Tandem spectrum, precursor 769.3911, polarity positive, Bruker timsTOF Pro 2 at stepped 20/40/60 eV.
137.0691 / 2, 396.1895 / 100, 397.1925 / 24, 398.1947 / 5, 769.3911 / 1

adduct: [2M+Na]+
formula: C20H27N3O4
fragments: 396.1895 C20H27N3NaO4+
smiles: NC(=O)C1CCN(C(=O)NCC2(c3ccc4c(c3)OCO4)CCCCC2)C1
